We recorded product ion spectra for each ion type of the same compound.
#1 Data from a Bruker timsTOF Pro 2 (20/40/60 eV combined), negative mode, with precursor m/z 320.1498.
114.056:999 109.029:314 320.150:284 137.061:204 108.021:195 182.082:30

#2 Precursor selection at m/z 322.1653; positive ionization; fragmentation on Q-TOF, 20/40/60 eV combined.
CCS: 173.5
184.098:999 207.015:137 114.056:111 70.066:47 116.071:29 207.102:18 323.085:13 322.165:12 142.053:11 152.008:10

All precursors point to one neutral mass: 321.1571 from 320.1498 as [M-H]-, 321.1580 from 322.1653 as [M+H]+.
What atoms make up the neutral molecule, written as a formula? C17H23NO5. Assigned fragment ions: from the [M+H]+ precursor, 184.098 C9H14NO3+, 114.056 C5H8NO2+, 70.066 C4H8N+. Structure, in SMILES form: CCOc1ccccc1OCCCC(=O)N1CCCC1C(=O)O.
